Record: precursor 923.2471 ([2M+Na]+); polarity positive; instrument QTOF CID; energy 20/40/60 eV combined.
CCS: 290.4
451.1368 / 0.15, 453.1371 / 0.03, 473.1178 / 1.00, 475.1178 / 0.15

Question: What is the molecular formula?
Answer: C21H26N2O5S2
Question: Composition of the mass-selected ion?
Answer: C42H52N4NaO10S4+
